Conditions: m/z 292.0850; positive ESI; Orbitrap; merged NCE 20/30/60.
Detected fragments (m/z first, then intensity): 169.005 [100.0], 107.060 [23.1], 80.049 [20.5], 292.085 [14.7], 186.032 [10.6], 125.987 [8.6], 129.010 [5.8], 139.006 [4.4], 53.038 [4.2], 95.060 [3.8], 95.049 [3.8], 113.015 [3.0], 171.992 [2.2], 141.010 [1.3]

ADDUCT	[M+H]+
FORMULA	C14H14ClN3O2
SMILES	COc1cc(Cl)ccc1C(=O)N1CCc2nc[nH]c2C1
NAME	5-(4-CHLORO-2-METHOXYBENZOYL)-4,5,6,7-TETRAHYDRO-1H-IMIDAZO[4,5-C]PYRIDINE
